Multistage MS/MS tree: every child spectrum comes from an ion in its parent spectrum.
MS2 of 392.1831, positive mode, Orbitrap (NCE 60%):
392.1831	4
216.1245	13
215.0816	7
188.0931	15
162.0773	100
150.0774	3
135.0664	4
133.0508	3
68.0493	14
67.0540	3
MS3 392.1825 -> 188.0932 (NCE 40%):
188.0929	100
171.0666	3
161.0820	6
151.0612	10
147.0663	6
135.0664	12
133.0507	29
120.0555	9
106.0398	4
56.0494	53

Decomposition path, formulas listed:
C20H22N7O2+ -(C11H12N2O2)-> C9H10N5+
- Precursor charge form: [M+H]+
- Chemical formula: C20H21N7O2
- SMILES: Cn1cnc2ncnc(N3CCC(N4CC(=O)N(c5ccccc5)C4=O)CC3)c21
